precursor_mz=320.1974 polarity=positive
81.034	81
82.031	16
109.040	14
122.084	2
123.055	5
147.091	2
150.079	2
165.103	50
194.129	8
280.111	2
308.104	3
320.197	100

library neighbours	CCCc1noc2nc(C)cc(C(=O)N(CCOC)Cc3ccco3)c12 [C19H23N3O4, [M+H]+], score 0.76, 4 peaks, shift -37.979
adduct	[M+H]+
formula	C17H25N3O3
smiles	O=C(c1cn(C)nc1C(C)(C)C)N(CCOC)Cc1ccco1
instrument	Bruker timsTOF Pro 2
collision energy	20/40/60 eV combined
ccs	177.4
